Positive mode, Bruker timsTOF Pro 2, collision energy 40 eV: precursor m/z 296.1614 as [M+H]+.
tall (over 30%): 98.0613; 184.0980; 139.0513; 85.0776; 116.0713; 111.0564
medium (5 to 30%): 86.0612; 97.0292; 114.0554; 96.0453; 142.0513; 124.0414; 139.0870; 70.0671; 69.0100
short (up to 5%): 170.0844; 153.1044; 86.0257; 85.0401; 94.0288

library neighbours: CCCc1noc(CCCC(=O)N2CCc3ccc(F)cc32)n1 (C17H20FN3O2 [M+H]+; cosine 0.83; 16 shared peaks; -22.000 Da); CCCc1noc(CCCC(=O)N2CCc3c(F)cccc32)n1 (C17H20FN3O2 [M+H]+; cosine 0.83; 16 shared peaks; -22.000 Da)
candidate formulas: C7H18F5N7 (-0.9 ppm), C14H21N3O4 (+3.1 ppm), C14H22ClN5 (-7.6 ppm), C9H19F2N7O2 (-9.2 ppm); 20 CHNOPSFCl formulas within 10 ppm
formula: C14H21N3O4
smiles: CCCc1noc(CCCC(=O)N2CCC(C(=O)O)C2)n1
